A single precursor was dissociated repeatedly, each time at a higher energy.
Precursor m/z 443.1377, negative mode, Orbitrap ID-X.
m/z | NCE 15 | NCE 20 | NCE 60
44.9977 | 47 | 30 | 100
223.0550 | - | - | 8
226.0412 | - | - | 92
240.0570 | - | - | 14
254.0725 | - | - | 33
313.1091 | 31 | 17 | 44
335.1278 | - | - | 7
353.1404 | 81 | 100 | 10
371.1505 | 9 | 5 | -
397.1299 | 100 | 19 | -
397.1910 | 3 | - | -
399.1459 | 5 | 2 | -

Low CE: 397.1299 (C20H18FN4O4-) most intense. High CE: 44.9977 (CHO2-) most intense.
PRECURSOR_TYPE:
[M+HCOO]-
Assign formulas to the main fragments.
397.1299 C20H18FN4O4-; 353.1404 C19H18FN4O2-; 44.9977 CHO2-
Neutral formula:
C20H19FN4O4
Inferred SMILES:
N#Cc1c(N2CC3NCCOC3C2)c(F)cc2c(=O)c(C(=O)O)cn(C3CC3)c12
Which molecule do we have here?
Finafloxacin
